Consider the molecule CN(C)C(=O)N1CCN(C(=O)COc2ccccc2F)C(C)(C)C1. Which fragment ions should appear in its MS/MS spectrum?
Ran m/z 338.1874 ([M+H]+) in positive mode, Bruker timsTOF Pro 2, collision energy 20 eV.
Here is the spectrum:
# mass, rel_int, Ion
249.141, 999, C14H18FN2O+
338.188, 535, C17H25FN3O3+
196.078, 147, C10H11FNO2+
98.097, 105, C6H12N+
266.131, 99, C13H17FN3O2+
138.116, 94, C8H14N2+
